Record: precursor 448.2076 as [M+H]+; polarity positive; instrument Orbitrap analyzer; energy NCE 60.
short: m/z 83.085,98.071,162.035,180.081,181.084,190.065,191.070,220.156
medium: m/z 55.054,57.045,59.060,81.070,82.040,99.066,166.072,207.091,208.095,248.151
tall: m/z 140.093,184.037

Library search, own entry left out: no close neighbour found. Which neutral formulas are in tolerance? C20H31F2N3O4S (0.0 ppm), C21H24F3N7O (+2.0 ppm), C20H29ClF3N5O (-2.1 ppm), C18H36F2NO5PS (-3.7 ppm), C20H28F3N3O5 (+5.0 ppm); 77 CHNOPSFCl formulas within 5 ppm. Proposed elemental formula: C21H24F3N7O. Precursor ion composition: C21H25F3N7O+. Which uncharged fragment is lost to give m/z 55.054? C17H18F3N7O. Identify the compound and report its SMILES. n1c(C)nc(NC2CCCC(C(=O)NCc3ccc(C#N)cc3C(F)(F)F)C2)nc1NC.
